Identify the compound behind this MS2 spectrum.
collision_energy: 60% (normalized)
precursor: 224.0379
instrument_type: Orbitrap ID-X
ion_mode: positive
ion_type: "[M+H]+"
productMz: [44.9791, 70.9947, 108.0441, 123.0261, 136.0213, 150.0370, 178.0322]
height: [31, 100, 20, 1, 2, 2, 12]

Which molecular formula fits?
C10H9NO3S
Present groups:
carboxylic acid; furan; thiazole
Structure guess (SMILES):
c1cc(C)oc1-c1nc(CC(=O)O)cs1
